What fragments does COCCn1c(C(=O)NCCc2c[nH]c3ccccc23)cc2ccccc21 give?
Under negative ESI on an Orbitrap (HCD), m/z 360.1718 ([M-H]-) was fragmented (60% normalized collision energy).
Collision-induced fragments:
strong (>30%): 116.0499 [C8H6N-] 41.9980 [CNO-]
medium (5-30%): 185.0714 [C11H9N2O-]
